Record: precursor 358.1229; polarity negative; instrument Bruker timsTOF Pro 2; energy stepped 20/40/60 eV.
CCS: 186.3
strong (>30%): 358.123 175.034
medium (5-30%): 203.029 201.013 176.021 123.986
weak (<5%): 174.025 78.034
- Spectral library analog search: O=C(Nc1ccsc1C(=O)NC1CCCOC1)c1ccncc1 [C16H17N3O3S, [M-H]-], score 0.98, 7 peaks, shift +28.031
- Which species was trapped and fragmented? [M-H]-
- Which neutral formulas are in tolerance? C18H21N3O3S (-0.5 ppm), C13H28Cl2N3O2P (+1.6 ppm), C18H24ClF2NS (+4.4 ppm), C15H28ClF2NS2 (-5.0 ppm); 81 CHNOPSFCl formulas within 10 ppm
- What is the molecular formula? C18H21N3O3S
- Best-matching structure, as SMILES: CC1(C)CC(NC(=O)c2sccc2NC(=O)c2ccncc2)CCO1
